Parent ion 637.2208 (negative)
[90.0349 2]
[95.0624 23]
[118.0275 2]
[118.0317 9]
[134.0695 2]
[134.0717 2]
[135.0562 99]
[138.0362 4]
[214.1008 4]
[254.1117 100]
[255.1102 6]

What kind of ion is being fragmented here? [2M-H]-. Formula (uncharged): C13H16F3N3O3. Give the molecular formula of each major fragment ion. 135.0562 C7H7N2O-. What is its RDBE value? 6. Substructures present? carboxylic acid; amide; pyrrolidine; pyrazole; trifluoromethyl. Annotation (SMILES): Cc1cc(C)n(CC(=O)N2CCC(C(=O)O)(C(F)(F)F)C2)n1. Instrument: Bruker timsTOF Pro 2. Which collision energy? 60 eV. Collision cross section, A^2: 233.9.
